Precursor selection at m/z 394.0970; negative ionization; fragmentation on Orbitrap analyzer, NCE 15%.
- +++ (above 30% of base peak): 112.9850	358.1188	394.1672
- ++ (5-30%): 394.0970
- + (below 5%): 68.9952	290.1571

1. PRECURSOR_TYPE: [M+Cl]-
2. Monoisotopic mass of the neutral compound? 359.1279
3. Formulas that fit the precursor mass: C16H20F3N3OS (-0.9 ppm), C13H18F5N3O3 (+2.1 ppm), C19H19F2N3S (+2.3 ppm), C19H22NO4P (-2.9 ppm); 42 CHNOPSFCl formulas within 5 ppm
4. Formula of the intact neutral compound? C16H20F3N3OS
5. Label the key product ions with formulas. 68.9952 CF3-
6. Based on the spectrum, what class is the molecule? Azoles / Pyrazoles
7. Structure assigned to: Penthiopyrad
8. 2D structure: C(C(C)C)C(C)c1sccc1NC(=O)c1cn(C)nc1C(F)(F)F
